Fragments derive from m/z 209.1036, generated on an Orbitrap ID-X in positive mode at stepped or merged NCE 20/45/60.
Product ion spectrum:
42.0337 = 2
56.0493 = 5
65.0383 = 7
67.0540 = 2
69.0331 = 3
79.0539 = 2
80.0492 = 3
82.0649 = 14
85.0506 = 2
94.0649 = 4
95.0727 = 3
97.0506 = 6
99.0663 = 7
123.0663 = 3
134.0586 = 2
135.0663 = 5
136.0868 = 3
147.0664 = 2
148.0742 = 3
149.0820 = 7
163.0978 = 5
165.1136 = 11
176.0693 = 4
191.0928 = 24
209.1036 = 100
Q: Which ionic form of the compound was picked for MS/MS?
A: [M+H]+
Q: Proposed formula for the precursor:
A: C9H13N4O2+
Q: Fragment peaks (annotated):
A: 191.0928 C9H11N4O+; 165.1136 C8H13N4+; 149.0820 C7H9N4+; 99.0663 C3H7N4+; 97.0506 C3H5N4+; 82.0649 C5H8N+; 65.0383 C5H5+; 56.0493 C3H6N+
Q: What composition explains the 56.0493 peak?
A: C3H6N+
Q: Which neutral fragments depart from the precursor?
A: H2O (water) to 191.0928; CO2 (carbon dioxide) to 165.1136
Q: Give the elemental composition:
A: C9H12N4O2
Q: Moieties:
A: carboxylic acid
Q: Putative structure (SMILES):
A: CC1=C(C(=O)O)C(C)n2ncnc2N1C
Q: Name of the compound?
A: 4,5,7-trimethyl-4H,7H-[1,2,4]triazolo[1,5-a]pyrimidine-6-carboxylic acid
